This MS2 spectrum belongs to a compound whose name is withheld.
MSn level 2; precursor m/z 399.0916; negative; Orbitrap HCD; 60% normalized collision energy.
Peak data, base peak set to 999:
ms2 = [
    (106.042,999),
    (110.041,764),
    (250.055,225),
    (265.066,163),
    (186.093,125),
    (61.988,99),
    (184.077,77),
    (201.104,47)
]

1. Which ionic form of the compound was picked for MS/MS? [M+Cl]-
2. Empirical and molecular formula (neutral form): C21H17FN2O3
3. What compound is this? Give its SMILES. O=C(NCC1CN(c2ccc(F)cc2)C(=O)O1)c1cccc2ccccc12
